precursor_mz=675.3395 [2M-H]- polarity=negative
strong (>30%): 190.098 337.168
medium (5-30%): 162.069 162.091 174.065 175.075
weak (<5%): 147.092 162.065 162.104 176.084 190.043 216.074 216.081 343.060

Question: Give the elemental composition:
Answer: C19H22N4O2
Question: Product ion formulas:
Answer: 337.168 C19H21N4O2-; 190.098 C10H12N3O-; 174.065 C9H8N3O-; 162.091 C10H12NO-; 162.069 C8H8N3O-
Question: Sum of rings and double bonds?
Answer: 11
Question: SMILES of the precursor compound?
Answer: Cc1nc2cc(O)nn2c(C)c1CCC(=O)NC(C)c1ccccc1
Question: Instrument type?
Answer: Bruker timsTOF Pro 2
Question: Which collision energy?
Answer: 60 eV
Question: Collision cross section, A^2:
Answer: 242.6
